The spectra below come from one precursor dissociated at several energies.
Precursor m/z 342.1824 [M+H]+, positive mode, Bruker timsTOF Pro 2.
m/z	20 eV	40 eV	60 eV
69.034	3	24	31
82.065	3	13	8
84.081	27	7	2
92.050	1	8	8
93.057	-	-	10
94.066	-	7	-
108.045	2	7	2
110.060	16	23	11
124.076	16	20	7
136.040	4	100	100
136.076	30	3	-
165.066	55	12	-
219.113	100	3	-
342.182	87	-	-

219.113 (C12H15N2O2+) dominates at low energy and 136.040 (C7H6NO2+) at high energy.
{"formula": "C19H23N3O3", "smiles": "COc1cccc(NC2CCN(C(=O)c3cc(C4CC4)on3)CC2)c1", "name": "1-(5-cyclopropyl-1,2-oxazole-3-carbonyl)-N-(3-methoxyphenyl)piperidin-4-amine"}
